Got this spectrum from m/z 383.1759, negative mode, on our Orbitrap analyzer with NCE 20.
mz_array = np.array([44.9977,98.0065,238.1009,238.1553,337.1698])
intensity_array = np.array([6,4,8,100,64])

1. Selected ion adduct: [M+HCOO]-
2. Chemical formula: C16H26N4O2S
3. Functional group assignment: urea, piperidine, thiophene
4. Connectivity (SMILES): CC(C)(C)NC(=O)N1CCC(CNC(=O)Nc2cccs2)CC1
